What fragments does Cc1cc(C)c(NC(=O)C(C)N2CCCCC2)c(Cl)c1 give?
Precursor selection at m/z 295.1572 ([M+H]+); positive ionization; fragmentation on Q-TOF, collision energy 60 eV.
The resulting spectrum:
mz:112.113 int:1.000 = C7H14N+ | mz:84.081 int:0.060 = C5H10N+ | mz:69.070 int:0.052 = C5H9+
Ion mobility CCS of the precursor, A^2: 170.1
